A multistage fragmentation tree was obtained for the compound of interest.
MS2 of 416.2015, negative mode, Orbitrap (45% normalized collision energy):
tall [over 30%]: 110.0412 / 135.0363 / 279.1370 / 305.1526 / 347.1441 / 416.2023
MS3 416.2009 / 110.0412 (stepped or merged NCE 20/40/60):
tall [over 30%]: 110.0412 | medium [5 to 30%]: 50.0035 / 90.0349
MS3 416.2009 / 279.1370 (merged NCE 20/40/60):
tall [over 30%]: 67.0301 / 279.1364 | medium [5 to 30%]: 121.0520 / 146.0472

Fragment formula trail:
C23H23FN7-, minus C17H18N6 gives C6H5FN-
C23H23FN7-, minus C8H8FN gives C15H15N6-
adduct	[M-H]-
formula	C23H24FN7
smiles	Cn1ncc2c(NCc3ccccc3)nc(N3CCN(c4ccc(F)cc4)CC3)nc21
